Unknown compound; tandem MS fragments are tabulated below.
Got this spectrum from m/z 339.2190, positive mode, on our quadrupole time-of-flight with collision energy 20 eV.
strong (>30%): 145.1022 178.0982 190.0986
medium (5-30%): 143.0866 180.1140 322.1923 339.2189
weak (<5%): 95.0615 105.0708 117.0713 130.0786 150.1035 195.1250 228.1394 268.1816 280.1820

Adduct [M+H]+ -> M = 339.2190 - 1.0073 = 338.2117 Da
With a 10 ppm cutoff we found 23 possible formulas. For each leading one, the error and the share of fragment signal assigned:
C17H27FN4O2 -0.2 ppm, 98%
C10H27FN10S -2.3 ppm, 64%
C20H26N4O +3.1 ppm, 100%
C17H30N4OS -6.8 ppm, 93%
C13H23FN10 +7.7 ppm, 80%
Parsimony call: C20H26N4O (+3.1 ppm, RDBE 10) beats C17H27FN4O2, which covers the fragments equally but needs more heteroatom kinds.
Here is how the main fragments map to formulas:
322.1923 C20H24N3O+, loss of ammonia (H3N)
280.1820 C18H22N3+, loss of C2H5NO
195.1250 C9H15N4O+, loss of C11H12
190.0986 C10H12N3O+, loss of C10H15N
180.1140 C9H14N3O+, loss of C11H13N
178.0982 C9H12N3O+, loss of C11H15N
145.1022 C11H13+, loss of C9H14N4O
143.0866 C11H11+, loss of C9H16N4O
117.0713 C9H9+, loss of C11H18N4O
Which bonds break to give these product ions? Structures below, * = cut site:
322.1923 *C(=O)CCC(NC1CC(c2ccccc2C)C1)C(*)c1ccnn1C
280.1820 *CC(NC1CC(c2ccccc2C)C1)C(*)c1ccnn1C
195.1250 *NC1CCC(=O)NC1c1ccnn1C
180.1140 *C1CCC(=O)NC1c1ccnn1C
Which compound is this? (5R,6R)-6-(1-methyl-1H-pyrazol-5-yl)-5-{[3-(2-methylphenyl)cyclobutyl]amino}piperidin-2-one, C20H26N4O, SMILES Cc1ccccc1C1CC(NC2CCC(=O)NC2c2ccnn2C)C1.
